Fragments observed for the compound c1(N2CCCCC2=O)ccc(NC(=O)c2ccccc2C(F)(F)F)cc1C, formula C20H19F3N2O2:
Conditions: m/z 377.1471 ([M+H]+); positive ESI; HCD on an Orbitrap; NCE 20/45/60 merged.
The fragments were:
masses = [55.0542, 82.0650, 91.0541, 119.0854, 121.0647, 130.0286, 145.0259, 146.0599, 147.0803, 173.0208, 187.0990, 188.1069, 238.0665, 317.1282, 319.1242, 337.1344, 357.1404, 377.1468];
heights = [2, 2, 2, 3, 3, 4, 4, 6, 8, 19, 6, 13, 4, 5, 7, 63, 20, 100];
